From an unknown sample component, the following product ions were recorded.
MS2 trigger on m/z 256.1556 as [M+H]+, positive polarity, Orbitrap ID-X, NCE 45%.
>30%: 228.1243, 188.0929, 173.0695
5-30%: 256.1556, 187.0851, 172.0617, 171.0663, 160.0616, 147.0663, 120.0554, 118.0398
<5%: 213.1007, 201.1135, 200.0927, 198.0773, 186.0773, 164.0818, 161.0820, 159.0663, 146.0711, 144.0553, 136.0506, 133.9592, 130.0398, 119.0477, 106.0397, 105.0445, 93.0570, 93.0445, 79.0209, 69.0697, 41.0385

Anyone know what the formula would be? C14H17N5. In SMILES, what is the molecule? Cc1nn(C)c2nc(NCC3CCC3)c(C#N)cc12.
